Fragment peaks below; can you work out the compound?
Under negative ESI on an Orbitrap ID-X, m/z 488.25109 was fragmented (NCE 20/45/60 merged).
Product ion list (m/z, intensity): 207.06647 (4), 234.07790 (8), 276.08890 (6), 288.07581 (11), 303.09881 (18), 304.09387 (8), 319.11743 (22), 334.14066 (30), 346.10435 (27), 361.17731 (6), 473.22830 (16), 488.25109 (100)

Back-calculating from [M-H]-, 488.25109 + 1.0073 yields a neutral mass of 489.2584 Da.
Searched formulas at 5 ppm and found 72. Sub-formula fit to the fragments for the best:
C24H35N5O6 -0.8 ppm, 84%
C23H41FN3O3PS -1.4 ppm, 85%
C30H33F2N3O -1.6 ppm, 94%
C25H39N5OS2 -2.5 ppm, 91%
C25H31N9O2 -3.5 ppm, 100%
C30H33F2N3O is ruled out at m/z 276.08890, a fragment that C25H31N9O2 explains as C15H10N5O-.
The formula C25H31N9O2 best accounts for the observed fragments, at -3.5 ppm and RDBE 15.
How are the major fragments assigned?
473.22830 C24H27N9O2-, loss of a methyl radical (CH3)
346.10435 C17H12N7O2-, loss of C8H18N2
334.14066 C17H16N7O-, loss of C8H14N2O
303.09881 C16H11N6O-, loss of C9H19N3O
234.07790 C13H8N5-, loss of C12H22N4O2
Taken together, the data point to golidocitinib (C25H31N9O2; c1ccc2c(-c3ccnc(Nc4cn(C)nc4OC)n3)c[nH]c2c1NC(=O)C(C)N1CCN(C)CC1).
